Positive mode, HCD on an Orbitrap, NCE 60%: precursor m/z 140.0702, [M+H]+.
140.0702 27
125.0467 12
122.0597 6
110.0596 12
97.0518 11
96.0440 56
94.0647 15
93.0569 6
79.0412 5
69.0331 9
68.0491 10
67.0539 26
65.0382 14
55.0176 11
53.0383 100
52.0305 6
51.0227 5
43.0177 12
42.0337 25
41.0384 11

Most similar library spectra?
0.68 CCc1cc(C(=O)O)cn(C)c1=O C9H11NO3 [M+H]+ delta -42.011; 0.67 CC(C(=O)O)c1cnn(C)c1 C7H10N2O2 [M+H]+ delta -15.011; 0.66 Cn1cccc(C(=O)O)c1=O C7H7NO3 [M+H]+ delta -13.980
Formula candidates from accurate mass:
C7H9NO2 (-2.9 ppm)
What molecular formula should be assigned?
C7H9NO2
Fragment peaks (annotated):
125.0467 C6H7NO2+, 122.0597 C7H8NO+, 110.0596 C6H8NO+, 97.0518 C5H7NO+, 96.0440 C5H6NO+, 94.0647 C6H8N+, 93.0569 C6H7N+, 68.0491 C4H6N+
Ontology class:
Organoheterocyclic compounds > Pyridines and derivatives > Methylpyridines
Groups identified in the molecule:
pyridine
Structure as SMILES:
Cn1ccc(=O)c(O)c1C
Assigned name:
deferiprone
